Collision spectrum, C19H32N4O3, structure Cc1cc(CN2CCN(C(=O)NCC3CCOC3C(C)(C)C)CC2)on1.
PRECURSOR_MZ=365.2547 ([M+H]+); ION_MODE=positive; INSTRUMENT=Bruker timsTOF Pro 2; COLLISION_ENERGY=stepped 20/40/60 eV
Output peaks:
Dominant, > 30 % | 182.154 [C11H20NO+],182.131 [C9H16N3O+],85.076 [C4H9N2+]
Minor, ≤ 5 % | 267.169,190.097 [C10H12N3O+]
